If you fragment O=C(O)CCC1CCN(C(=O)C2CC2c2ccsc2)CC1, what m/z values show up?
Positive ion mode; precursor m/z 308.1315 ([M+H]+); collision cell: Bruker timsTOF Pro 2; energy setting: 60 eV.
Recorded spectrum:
strong (>30%): 77.038 [C6H5+] 79.054 [C6H7+] 89.039 107.050 [C7H7O+] 123.027 [C7H7S+] 133.011 [C8H5S+]
medium (5-30%): 81.070 [C6H9+] 94.065 [C6H8N+] 96.081 [C6H10N+] 97.011 [C5H5S+] 150.014 [C8H6OS+] 151.022 [C8H7OS+]
